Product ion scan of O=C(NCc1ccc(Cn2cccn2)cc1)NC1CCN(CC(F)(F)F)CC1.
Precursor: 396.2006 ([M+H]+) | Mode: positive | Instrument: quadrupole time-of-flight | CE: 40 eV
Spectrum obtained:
93.070 41
112.037 28
120.081 223
138.053 30
146.061 31
164.069 56
166.084 999
171.093 57
183.111 69
209.091 161
328.164 22
CCS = 180.4
